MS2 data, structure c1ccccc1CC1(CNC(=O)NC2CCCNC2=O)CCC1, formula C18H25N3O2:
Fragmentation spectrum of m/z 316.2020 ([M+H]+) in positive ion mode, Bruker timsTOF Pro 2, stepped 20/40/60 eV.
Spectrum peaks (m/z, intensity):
70.0661;370 "C4H8N+", 91.0548;21 "C7H7+", 97.0766;60 "C5H9N2+", 115.0873;999 "C5H11N2O+"
